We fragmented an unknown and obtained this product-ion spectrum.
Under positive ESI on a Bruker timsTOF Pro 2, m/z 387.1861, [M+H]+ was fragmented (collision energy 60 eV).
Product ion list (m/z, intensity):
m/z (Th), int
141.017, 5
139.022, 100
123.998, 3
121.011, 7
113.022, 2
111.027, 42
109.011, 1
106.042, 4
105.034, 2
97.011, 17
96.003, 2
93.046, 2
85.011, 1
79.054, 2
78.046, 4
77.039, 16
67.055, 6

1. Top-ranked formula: C20H26N4O2S
2. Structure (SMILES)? CCc1ccsc1C(=O)N1CCCC(N(Cc2cncnc2)C(C)=O)CC1
